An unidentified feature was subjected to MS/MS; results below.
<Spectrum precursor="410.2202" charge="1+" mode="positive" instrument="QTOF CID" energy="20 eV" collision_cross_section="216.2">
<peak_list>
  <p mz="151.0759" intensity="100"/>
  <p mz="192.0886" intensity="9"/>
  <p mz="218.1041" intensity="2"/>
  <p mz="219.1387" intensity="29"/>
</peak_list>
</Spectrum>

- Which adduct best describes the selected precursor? [M+H]+
- Formula: C22H27N5O3
- What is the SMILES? COc1cc(C(C)NC(=O)c2nc3nc(C)cc(C)n3n2)ccc1OC1CCCC1
